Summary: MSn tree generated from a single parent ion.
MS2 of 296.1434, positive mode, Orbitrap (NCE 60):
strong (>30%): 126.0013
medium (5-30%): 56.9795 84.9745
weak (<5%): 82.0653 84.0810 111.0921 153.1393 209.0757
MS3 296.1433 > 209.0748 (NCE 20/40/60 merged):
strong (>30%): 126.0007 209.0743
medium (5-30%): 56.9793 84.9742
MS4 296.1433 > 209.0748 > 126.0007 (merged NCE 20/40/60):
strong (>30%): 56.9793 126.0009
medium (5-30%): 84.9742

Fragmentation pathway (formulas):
C14H22N3O2S+ -(C4H9NO)-> C10H13N2OS+ -(C5H9N)-> C5H4NOS+
Which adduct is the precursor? [M+H]+. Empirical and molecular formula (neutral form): C14H21N3O2S. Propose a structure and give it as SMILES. CCCNC(=O)C1CCCN(C(=O)c2csnc2C)C1.
